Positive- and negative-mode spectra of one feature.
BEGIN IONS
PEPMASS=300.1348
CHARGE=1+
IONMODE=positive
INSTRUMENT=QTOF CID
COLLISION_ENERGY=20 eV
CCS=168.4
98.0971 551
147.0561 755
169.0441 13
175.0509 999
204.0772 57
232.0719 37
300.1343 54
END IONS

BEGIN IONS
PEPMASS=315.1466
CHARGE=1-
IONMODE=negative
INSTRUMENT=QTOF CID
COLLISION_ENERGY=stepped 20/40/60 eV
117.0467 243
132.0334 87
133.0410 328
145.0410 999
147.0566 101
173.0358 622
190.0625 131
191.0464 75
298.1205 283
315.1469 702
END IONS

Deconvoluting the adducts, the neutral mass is 316.1541 from 300.1348 as [M+H-NH3]+, 316.1539 from 315.1466 as [M-H]-.
1. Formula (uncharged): C16H20N4O3
2. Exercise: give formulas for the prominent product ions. from the [M-H]- precursor, 298.1205 C16H16N3O3-, 173.0358 C9H5N2O2-, 145.0410 C8H5N2O-, 133.0410 C7H5N2O-, 117.0467 C7H5N2-
3. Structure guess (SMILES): NC(=O)CN(C(=O)Cn1c(=O)[nH]c2ccccc21)C1CCCC1
